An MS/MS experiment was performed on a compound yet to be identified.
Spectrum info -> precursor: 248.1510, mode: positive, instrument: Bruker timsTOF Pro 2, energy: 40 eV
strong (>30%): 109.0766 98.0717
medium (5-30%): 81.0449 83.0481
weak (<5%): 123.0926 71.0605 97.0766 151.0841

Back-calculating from [M+H]+, 248.1510 - 1.0073 yields a neutral mass of 247.1437 Da.
Got 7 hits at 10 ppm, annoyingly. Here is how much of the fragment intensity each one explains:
C12H17N5O +1.7 ppm, 100%
C9H18FN5O2 -3.0 ppm, 99%
C10H22N3O2P -5.0 ppm, 99%
C12H17N5O was retained as the molecular formula: +1.7 ppm, RDBE 7, best fragment agreement.
Fragment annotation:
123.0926 C7H11N2+, loss of C5H7N3O
109.0766 C6H9N2+, loss of C6H9N3O
98.0717 C4H8N3+, loss of C8H10N2O
81.0449 C4H5N2+, loss of C8H13N3O
Candidate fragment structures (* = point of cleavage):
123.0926 *CCc1cnn(C)c1C
109.0766 *Cc1cnn(C)c1C
98.0717 *Nc1ccnn1C
81.0449 *c1ccnn1C
Everything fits n1cc(CCC(=O)Nc2ccnn2C)c(C)n1C, a C12H17N5O molecule.
